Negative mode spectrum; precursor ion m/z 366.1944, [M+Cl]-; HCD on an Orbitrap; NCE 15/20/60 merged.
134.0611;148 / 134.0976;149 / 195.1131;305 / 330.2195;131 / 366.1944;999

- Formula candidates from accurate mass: C14H30ClN7 (-0.4 ppm), C14H29F4N3O (+1.0 ppm), C12H26FN9O (+1.7 ppm), C19H29N3O2 (-3.0 ppm), C17H28F3N3 (+4.4 ppm); 6 CHNOPSFCl formulas within 5 ppm
- What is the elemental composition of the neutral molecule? C19H29N3O2
- Fragmentation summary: 330.2195 C19H28N3O2-, 195.1131 C10H15N2O2-, 134.0976 C9H12N-, 134.0611 C8H8NO-
- Contained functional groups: amide; tertiary amine; benzene ring; pyrrolidine
- Inferred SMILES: CC(C)c1ccc(NC(=O)CCC(=O)NCCN2CCCC2)cc1
